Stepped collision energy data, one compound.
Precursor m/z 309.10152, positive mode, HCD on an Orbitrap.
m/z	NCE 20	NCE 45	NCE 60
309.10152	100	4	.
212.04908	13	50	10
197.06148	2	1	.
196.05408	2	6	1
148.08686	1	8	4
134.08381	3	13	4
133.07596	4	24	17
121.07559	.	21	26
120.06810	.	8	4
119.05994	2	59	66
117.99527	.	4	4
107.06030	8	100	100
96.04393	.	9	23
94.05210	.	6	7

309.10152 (C13H17N4O3S+) is most intense at low collision energy but is overtaken by 107.06030 (C6H7N2+) at high collision energy.
- Identify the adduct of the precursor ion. [M+H]+
- Main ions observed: 212.04908 C8H10N3O2S+; 134.08381 C8H10N2+; 133.07596 C8H9N2+; 121.07559 C7H9N2+; 119.05994 C7H7N2+; 107.06030 C6H7N2+; 96.04393 C5H6NO+
- Empirical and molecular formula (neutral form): C13H16N4O3S
- SMILES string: Cc1noc(C)c1S(=O)(=O)NC1CN(c2ccccn2)C1
